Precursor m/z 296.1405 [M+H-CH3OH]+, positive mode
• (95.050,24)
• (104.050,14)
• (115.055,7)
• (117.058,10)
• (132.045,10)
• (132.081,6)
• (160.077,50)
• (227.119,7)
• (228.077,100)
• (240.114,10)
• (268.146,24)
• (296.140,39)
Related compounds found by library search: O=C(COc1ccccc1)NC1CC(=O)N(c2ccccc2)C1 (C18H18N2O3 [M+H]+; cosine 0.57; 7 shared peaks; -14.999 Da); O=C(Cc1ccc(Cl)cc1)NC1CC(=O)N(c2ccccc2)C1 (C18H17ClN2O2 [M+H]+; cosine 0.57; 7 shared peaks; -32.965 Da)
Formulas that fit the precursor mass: C18H21N3O3 (+3.5 ppm), C16H23F2N3S (+4.2 ppm), C14H25F3NO2P (+5.9 ppm); 35 CHNOPSFCl formulas within 10 ppm
MolecularFormula: C18H21N3O3
Give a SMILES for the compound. COC(C)(c1nc(-c2cccc(N3CCCC3=O)c2)no1)C1CC1
Instrument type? Bruker timsTOF Pro 2
Collision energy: stepped 20/40/60 eV
Collision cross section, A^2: 181.5
